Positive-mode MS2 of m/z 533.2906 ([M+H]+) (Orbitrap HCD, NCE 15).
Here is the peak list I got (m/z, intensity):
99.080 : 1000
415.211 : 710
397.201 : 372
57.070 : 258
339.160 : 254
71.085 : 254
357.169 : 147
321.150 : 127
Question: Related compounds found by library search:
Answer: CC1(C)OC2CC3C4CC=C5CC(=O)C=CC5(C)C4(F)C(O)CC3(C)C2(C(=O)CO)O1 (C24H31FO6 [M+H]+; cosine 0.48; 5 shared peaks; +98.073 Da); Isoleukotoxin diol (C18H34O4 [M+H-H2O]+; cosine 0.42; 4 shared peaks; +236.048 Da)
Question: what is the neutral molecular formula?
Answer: C30H41FO7
Question: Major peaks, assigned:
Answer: 415.211 C24H31O6+, 397.201 C24H29O5+, 339.160 C18H24FO5+, 99.080 C6H11O+, 57.070 C4H9+
Question: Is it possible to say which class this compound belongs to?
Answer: Lipids and lipid-like molecules > Steroids and steroid derivatives > Pregnane steroids
Question: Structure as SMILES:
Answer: CC(C)(C)CC(=O)OCC(=O)C12OC(C)(C)OC1CC1C3CCC4=CC(=O)C=CC4(C)C3(F)C(O)CC12C
Question: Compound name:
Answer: Triamcinolone hexacetonide
